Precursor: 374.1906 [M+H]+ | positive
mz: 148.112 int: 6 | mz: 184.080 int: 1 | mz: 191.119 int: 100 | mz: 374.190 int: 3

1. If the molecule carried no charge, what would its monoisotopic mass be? 373.1824
2. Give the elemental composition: C20H27N3O2S
3. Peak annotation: 191.119 C11H15N2O+, 148.112 C10H14N+
4. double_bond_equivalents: 9
5. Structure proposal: CC1CN(C(=O)NC(c2ncccc2C)C(C)C)CC(c2ccsc2)O1
6. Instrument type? Bruker timsTOF Pro 2
7. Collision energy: 20 eV
8. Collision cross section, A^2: 189.2
